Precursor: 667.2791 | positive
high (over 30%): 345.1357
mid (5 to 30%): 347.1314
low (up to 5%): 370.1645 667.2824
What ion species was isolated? [2M+Na]+
Predicted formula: C17H23ClN2O2
Instrument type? Bruker timsTOF Pro 2
CE: 20 eV
Collision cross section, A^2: 250.0
